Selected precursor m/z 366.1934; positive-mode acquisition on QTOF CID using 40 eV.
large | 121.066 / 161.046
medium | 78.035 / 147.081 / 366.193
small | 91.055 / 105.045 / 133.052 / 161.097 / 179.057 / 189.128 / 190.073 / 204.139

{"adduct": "[M+H]+", "formula": "C20H23N5O2", "smiles": "COc1ccc(CC2CCN(C(=O)c3ccnc4c3nnn4C)CC2)cc1"}
